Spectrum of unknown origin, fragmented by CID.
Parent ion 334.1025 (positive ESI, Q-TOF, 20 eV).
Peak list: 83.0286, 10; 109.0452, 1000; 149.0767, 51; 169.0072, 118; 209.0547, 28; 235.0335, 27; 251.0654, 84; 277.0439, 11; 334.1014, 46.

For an [M+H]+ ion, the uncharged species has mass 334.1025 - 1.0073 = 333.0952 Da.
Mass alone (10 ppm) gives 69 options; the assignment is C16H16FN3O2S, error +1.5 ppm, RDBE 10.
Identify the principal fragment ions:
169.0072 C6H5N2O2S+, loss of C10H12FN
149.0767 C10H10F+, loss of C6H7N3O2S
109.0452 C7H6F+, loss of C9H11N3O2S; fluorobenzyl
Substructure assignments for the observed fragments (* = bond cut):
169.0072 *C(=O)c1csc(NC(C)=O)n1
109.0452 *Cc1ccc(F)cc1
Annotation: CC(=O)Nc1nc(C(=O)N(Cc2ccc(F)cc2)C2CC2)cs1, C16H16FN3O2S
